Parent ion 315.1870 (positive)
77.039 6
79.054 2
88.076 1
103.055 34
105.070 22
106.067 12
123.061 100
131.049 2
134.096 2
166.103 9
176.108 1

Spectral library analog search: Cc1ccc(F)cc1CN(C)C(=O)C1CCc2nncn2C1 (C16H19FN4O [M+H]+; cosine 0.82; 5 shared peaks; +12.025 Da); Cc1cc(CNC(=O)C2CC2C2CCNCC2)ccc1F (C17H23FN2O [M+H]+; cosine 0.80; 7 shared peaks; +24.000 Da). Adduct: [M+H]+. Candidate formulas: C11H25ClF2N6 (0.0 ppm), C19H23FN2O (+0.9 ppm), C9H21F3N8O (+2.2 ppm); 23 CHNOPSFCl formulas within 10 ppm. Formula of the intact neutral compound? C19H23FN2O. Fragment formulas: 123.061 C8H8F+, 105.070 C8H9+, 103.055 C8H7+. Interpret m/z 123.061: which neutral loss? C11H16N2O. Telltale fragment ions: 77.039 = phenyl. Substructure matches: amide; primary amine; benzene ring; aryl fluoride. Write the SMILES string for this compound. CCN(C(=O)CC(N)c1ccccc1)C(C)c1ccc(F)cc1. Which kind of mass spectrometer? Bruker timsTOF Pro 2. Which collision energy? 40 eV. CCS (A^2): 176.9.
